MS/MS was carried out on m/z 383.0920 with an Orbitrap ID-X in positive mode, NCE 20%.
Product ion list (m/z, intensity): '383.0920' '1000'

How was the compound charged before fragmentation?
[M+H]+
Which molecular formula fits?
C24H14O5
